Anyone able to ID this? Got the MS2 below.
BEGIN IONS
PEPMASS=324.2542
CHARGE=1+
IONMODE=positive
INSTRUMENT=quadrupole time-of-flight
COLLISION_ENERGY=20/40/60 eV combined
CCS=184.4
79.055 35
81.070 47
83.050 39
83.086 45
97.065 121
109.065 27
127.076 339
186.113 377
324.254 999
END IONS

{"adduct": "[M+H]+", "formula": "C19H33NO3", "smiles": "CN(C(=O)C1OCC2COCCC21)C1CCC(C(C)(C)C)CC1"}
